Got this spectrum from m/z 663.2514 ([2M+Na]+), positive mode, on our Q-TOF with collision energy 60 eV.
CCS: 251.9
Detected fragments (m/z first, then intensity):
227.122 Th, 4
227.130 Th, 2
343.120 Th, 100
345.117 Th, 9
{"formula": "C15H20N4O2S", "smiles": "n12nc(SC3CCOC3=O)nc1nc(C)c(CCCC)c2C", "name": "3-({6-butyl-5,7-dimethyl-[1,2,4]triazolo[1,5-a]pyrimidin-2-yl}sulfanyl)oxolan-2-one"}
